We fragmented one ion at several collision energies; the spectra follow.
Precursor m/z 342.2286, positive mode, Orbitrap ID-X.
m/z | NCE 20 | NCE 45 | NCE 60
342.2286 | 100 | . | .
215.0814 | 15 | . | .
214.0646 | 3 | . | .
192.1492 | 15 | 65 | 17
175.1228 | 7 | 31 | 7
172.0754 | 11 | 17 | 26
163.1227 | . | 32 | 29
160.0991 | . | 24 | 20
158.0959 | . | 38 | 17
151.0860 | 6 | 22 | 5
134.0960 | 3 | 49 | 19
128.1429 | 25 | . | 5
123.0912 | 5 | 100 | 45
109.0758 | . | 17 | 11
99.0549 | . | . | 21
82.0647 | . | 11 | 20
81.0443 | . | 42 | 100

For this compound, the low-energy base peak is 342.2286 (C19H28N5O+) and the high-energy base peak is 81.0443 (C4H5N2+).
Precursor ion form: [M+H]+. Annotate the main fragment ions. 192.1492 C11H18N3+, 175.1228 C11H15N2+, 163.1227 C10H15N2+, 160.0991 C10H12N2+, 158.0959 C11H12N+, 151.0860 C8H11N2O+, 134.0960 C9H12N+, 123.0912 C7H11N2+. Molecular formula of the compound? C19H27N5O. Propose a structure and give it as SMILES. CC(C)n1ccc(CC(=O)N2CCc3nc(C(C)(C)C)ncc3C2)n1.
